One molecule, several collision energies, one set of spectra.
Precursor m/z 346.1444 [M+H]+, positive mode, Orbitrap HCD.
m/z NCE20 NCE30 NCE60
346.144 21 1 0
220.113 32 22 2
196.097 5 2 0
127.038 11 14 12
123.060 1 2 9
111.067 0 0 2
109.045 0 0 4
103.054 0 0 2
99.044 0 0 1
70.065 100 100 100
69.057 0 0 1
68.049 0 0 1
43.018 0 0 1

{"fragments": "220.113 C13H15FNO+, 127.038 C6H7O3+, 70.065 C4H8N+", "formula": "C19H20FNO4", "smiles": "Cc1cc(OC2CCN(C(=O)CCc3ccccc3F)C2)cc(=O)o1"}
